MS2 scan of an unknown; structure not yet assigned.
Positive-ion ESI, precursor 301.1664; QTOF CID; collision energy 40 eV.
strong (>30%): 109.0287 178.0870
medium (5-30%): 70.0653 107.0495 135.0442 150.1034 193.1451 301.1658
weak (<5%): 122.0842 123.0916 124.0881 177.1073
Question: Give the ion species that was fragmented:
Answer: [M+H]+
Question: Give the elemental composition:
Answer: C16H20N4O2
Question: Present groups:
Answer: amide, aniline nitrogen, piperazine, furan, pyrimidine
Question: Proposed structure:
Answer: Cc1cc(N2CCN(C(=O)c3ccoc3C)CC2)nc(C)n1
